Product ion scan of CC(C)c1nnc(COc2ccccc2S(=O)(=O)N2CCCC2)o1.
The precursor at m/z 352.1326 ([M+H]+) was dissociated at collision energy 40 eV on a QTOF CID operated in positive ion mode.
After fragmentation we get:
70.0662(13) (C4H8N+)
72.0818(10) (C4H10N+)
84.0816(31)
120.0451(36)
125.0715(53) (C6H9N2O+)
189.1033(10) (C11H13N2O+)
205.0982(11) (C11H13N2O2+)
218.1057(8) (C12H14N2O2+)
233.0924(9)
281.0599(100) (C12H13N2O4S+)
